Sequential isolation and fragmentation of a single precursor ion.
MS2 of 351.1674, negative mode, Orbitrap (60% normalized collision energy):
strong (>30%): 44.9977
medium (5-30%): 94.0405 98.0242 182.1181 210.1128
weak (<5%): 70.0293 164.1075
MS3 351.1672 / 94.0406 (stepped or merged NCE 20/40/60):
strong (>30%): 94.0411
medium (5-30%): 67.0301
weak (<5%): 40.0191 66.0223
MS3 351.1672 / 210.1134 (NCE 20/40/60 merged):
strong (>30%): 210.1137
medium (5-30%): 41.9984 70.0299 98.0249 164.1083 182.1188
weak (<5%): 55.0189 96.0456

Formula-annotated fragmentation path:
C16H23N4O5-, minus C12H19NO5 gives C4H4N3-
C16H23N4O5-, minus C5H7N3O2 gives C11H16NO3-
By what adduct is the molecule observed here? [M+HCOO]-
From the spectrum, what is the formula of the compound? C15H22N4O3
Candidate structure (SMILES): O=C(NC1CCC(CO)CC1)C1CC(=O)N(c2cn[nH]c2)C1
